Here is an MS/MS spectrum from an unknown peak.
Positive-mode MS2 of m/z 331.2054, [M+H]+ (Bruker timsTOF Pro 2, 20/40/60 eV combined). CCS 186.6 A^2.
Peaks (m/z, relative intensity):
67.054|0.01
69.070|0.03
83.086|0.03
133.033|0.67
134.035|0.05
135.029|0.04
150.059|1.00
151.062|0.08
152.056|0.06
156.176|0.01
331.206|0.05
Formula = C16H30N2O3S
Smiles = CC(CCC1CCCCC1)NC(=O)NCC1CCS(=O)(=O)C1
